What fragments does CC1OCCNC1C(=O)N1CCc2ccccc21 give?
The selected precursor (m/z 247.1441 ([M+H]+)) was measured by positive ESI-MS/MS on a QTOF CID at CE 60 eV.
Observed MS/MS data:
> (67.043 10) [C4H5N+]
> (70.066 10) [C4H8N+]
> (72.081 26) [C4H10N+]
> (77.039 10) [C6H5+]
> (80.050 22) [C5H6N+]
> (82.066 59) [C5H8N+]
> (85.053 7) [C4H7NO+]
> (91.057 4)
> (100.076 100) [C5H10NO+]
> (118.063 4)
> (120.081 20) [C8H10N+]
> (128.048 5) [C9H6N+]
Ion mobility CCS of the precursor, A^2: 157.8
